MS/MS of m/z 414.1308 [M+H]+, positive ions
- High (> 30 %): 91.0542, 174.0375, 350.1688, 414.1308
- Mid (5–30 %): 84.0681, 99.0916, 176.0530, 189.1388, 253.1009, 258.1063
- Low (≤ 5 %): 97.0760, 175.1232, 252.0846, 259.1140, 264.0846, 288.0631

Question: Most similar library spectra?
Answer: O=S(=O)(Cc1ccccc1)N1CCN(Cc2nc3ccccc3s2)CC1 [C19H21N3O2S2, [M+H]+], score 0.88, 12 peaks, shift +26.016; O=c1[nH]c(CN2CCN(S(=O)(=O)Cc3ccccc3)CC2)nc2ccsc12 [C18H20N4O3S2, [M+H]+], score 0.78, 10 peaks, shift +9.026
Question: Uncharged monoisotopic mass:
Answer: 413.1232
Question: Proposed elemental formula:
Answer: C21H23N3O2S2
Question: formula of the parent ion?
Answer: C21H24N3O2S2+
Question: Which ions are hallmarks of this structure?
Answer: 91.0542 = benzyl/tropylium
Question: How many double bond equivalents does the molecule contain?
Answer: 12
Question: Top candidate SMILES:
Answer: c1sc(CN2CCN(S(=O)(=O)Cc3ccccc3)CC2)nc1-c1ccccc1
Question: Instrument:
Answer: Orbitrap ID-X
Question: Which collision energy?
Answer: 20% (normalized)
